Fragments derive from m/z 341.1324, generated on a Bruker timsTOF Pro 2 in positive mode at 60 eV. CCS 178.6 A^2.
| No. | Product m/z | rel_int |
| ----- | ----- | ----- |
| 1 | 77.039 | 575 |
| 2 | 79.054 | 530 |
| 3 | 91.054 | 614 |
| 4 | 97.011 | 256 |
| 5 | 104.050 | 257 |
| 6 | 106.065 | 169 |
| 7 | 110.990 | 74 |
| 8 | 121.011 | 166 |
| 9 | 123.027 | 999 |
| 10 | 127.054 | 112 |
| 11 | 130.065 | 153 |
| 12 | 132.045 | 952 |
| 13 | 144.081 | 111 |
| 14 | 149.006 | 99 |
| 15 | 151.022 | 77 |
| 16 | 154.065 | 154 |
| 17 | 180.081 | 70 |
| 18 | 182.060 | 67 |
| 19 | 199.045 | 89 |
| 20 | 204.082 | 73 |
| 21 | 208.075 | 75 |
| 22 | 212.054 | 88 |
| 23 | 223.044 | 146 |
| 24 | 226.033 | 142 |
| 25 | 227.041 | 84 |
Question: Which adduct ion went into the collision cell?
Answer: [M+H]+
Question: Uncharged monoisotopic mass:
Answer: 340.1245
Question: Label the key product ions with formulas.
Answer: 132.045 C8H6NO+, 123.027 C7H7S+, 106.065 C7H8N+, 104.050 C7H6N+, 97.011 C5H5S+, 91.054 C7H7+, 79.054 C6H7+, 77.039 C6H5+
Question: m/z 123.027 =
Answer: C7H7S+
Question: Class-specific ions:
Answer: 91.054 = benzyl/tropylium, 77.039 = phenyl
Question: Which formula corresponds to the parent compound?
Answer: C19H20N2O2S
Question: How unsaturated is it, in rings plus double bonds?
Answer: 11
Question: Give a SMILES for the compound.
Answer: O=C(Nc1cccc(CN2CCCC2=O)c1)c1sccc1C1CC1
